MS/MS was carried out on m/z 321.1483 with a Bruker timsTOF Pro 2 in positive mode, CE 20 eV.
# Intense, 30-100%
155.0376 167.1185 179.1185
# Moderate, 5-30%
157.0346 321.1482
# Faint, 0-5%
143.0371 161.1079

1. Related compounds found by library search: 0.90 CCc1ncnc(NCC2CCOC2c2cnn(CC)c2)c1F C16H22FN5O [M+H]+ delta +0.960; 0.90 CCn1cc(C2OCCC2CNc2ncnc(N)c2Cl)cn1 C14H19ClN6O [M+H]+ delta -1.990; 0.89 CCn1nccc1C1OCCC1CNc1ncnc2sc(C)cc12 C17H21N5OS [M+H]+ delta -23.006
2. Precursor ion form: [M+H]+
3. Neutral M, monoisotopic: 320.1404
4. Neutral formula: C16H21ClN4O
5. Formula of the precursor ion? C16H22ClN4O+
6. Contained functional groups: pyridine; pyrazole; aryl chloride
7. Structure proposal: CCn1cc(C2OCCC2CNc2nccc(C)c2Cl)cn1
